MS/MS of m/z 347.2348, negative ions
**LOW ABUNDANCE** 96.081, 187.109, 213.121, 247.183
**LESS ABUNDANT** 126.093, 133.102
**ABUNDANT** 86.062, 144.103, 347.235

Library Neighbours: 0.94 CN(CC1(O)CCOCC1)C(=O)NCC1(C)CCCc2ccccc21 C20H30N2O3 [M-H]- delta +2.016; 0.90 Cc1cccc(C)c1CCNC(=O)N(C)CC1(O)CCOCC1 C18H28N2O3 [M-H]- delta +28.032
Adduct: [M-H]-
Neutral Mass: 348.2413
Candidate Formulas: C20H32N2O3 (+2.3 ppm), C18H29FN6 (-4.9 ppm), C25H32O (-9.3 ppm); 17 CHNOPSFCl formulas within 10 ppm
Formula: C20H32N2O3
Smiles: CC(Cc1ccc(C(C)C)cc1)NC(=O)N(C)CC1(O)CCOCC1
Instrument: Bruker timsTOF Pro 2
Collision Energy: stepped 20/40/60 eV
Ccs: 193.6
